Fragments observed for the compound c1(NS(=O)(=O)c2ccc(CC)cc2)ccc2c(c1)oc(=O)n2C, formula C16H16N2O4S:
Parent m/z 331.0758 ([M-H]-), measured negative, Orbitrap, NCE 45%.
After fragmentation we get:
Intense (>30%) at m/z 169.032	225.079	252.090	316.052.
Moderate (5-30%) at m/z 65.998	331.076.
Faint (<5%) at m/z 63.962	65.014	147.020	162.043	207.093	209.084	251.082	303.080.
